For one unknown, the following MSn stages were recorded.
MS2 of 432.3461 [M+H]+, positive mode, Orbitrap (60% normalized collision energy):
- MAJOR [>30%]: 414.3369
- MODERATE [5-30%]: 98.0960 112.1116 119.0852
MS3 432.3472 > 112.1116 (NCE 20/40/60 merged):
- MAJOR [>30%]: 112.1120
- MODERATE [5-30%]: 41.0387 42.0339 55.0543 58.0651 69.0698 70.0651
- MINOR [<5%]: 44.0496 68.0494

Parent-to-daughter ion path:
C27H46NO3+ -(C20H32O3)-> C7H14N+
Formula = C27H45NO3
Class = Steroidal alkaloids
Smiles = CC1CCC2N(C1)CC1C3CC4C(CC(O)C5CC(O)CCC54C)C3CCC1C2(C)O
Name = Peimine
